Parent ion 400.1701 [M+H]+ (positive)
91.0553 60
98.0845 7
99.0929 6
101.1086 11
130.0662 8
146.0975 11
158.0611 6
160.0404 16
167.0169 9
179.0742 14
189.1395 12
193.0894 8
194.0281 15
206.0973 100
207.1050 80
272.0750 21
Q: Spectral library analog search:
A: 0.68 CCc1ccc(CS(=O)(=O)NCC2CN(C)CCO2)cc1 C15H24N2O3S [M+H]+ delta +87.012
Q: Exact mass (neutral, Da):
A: 399.1617
Q: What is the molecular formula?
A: C21H25N3O3S
Q: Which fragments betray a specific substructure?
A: 91.0553 = benzyl/tropylium
Q: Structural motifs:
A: amide, sulfone, tertiary amine, benzene ring, piperazine
Q: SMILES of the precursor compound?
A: C1CS(=O)(=O)c2cc(NC(=O)C(c3ccccc3)N3CCN(C)CC3)ccc21
Q: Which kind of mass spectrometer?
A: Bruker timsTOF Pro 2
Q: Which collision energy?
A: 60 eV
Q: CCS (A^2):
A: 197.7
